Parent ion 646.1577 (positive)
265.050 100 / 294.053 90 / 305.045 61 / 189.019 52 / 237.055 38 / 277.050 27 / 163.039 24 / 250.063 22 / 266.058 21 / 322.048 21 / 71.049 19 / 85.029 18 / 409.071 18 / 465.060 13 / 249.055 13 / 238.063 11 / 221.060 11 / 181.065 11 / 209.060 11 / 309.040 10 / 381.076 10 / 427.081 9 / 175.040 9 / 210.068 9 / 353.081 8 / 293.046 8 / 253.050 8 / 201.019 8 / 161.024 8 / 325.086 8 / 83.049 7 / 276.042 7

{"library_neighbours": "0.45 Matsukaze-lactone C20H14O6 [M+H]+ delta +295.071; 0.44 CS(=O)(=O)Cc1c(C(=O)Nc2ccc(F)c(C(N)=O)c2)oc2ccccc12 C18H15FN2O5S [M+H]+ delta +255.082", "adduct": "[M+NH4]+", "formula": "C33H24O13", "class": "Coumarins and derivatives / Coumarin glycosides", "smiles": "CC1OC(Oc2ccc3ccc(=O)oc3c2-c2c(O)ccc3cc(Oc4ccc5ccc(=O)oc5c4)c(=O)oc23)C(O)C(O)C1O", "name": "Edgeworoside A", "main_genus": "Edgeworthia", "instrument": "Orbitrap ID-X", "collision_energy": "NCE 60%"}
